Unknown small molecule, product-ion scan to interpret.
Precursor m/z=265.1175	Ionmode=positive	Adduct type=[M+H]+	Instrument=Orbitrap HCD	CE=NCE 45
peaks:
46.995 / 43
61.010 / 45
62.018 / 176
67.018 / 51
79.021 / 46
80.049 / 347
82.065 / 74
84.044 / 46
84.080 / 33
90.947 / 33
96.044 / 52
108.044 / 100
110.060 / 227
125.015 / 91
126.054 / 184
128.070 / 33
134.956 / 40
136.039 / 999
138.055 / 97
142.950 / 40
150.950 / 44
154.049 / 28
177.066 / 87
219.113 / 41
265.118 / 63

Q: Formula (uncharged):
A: C13H16N2O4
Q: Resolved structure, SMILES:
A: Cn1ccc(C(=O)N2CCC(C(=O)O)CC2)cc1=O
